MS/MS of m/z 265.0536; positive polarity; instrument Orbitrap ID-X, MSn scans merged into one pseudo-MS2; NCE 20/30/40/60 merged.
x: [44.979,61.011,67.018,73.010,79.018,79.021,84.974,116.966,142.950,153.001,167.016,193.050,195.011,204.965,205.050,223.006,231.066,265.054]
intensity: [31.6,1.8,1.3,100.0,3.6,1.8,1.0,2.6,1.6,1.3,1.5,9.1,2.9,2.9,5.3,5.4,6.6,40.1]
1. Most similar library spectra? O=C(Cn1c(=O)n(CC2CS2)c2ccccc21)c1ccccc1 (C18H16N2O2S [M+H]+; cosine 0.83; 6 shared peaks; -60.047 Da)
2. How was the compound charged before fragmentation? [M+H]+
3. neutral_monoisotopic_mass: 264.0456
4. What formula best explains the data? C13H12O4S
5. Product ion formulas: 231.066 C13H11O4+; 205.050 C11H9O4+; 193.050 C10H9O4+; 73.010 C3H5S+; 44.979 CHS+
6. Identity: HSP27 inhibitor J2
7. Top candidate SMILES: Cc1cc(=O)c2c(O)cc(OCC3CS3)cc2o1
